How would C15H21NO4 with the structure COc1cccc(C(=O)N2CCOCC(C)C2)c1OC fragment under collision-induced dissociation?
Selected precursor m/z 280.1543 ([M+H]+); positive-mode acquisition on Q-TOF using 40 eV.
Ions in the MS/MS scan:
{"msms": [[77.039,12,"C6H5+"],[79.055,3,"C6H7+"],[109.066,3,"C7H9O+"],[121.029,18,"C7H5O2+"],[122.037,65,"C7H6O2+"],[150.032,22],[165.055,100,"C9H9O3+"]]}
